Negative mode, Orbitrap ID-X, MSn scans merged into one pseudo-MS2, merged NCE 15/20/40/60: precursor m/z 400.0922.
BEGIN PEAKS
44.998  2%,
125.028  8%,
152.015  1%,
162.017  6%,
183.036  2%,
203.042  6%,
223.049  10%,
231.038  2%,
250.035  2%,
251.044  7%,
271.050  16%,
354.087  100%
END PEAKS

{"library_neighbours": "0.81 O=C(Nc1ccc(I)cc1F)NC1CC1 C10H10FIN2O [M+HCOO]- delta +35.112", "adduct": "[M+HCOO]-", "formula": "C16H13F4N3O2", "precursor_ion": "C17H14F4N3O4-", "fragments": "354.087 C16H12F4N3O2-, 271.050 C12H7F4N2O-, 223.049 C11H6F3N2-", "groups": "amide, primary amine, benzene ring, pyridine, trifluoromethyl, aryl fluoride", "smiles": "NC1(C(=O)Nc2ccc(Oc3ccc(C(F)(F)F)cn3)c(F)c2)CC1"}
